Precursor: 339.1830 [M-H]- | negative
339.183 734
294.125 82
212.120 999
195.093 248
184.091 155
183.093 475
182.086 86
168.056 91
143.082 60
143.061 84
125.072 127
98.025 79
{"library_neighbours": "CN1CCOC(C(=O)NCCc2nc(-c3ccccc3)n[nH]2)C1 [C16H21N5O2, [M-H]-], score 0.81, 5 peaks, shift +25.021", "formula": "C19H24N4O2", "smiles": "CCNC(=O)CCC(=O)N1CCCC1c1nc(-c2ccccc2)c[nH]1", "name": "N-ethyl-4-oxo-4-[2-(4-phenyl-1H-imidazol-2-yl)pyrrolidin-1-yl]butanamide", "instrument": "Bruker timsTOF Pro 2", "collision_energy": "20/40/60 eV combined", "ccs": "184.3"}
